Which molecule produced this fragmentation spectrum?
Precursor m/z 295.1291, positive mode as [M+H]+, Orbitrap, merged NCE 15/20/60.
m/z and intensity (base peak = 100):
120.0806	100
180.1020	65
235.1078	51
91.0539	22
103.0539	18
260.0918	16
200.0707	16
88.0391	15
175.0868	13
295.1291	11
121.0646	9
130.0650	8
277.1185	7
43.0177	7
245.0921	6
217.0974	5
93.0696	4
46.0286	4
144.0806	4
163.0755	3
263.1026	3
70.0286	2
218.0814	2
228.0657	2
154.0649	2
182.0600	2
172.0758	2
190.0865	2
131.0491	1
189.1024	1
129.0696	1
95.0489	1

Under [M+H]+, neutral M equals 295.1291 - 1.0073 = 294.1218 Da.
Mass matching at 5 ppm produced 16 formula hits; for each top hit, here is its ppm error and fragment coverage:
C14H18N2O5 +0.9 ppm, 89%
C12H20F2N2O2S +1.6 ppm, 80%
C15H14N6O -3.7 ppm, 51%
C8H19N6O4P +4.4 ppm, 83%
Selected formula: C14H18N2O5 (error +0.9 ppm, RDBE 7).
Main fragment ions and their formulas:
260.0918 C14H14NO4+, loss of H5NO
235.1078 C12H15N2O3+, loss of acetic acid (C2H4O2)
200.0707 C12H10NO2+, loss of C2H9NO3
180.1020 C10H14NO2+, loss of C4H5NO3
175.0868 C10H11N2O+, loss of C4H8O4
120.0806 C8H10N+, loss of C6H9NO5; phenylalanine immonium
103.0539 C8H7+, loss of C6H12N2O5
91.0539 C7H7+, loss of C7H12N2O5; benzyl/tropylium
88.0391 C3H6NO2+, loss of C11H13NO3
Assigned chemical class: Carboxylic acids and derivatives / Amino acids, peptides, and analogues
Output: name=aspartame; formula=C14H18N2O5; smiles=c1ccccc1CC(NC(=O)C(N)CC(=O)O)C(=O)OC
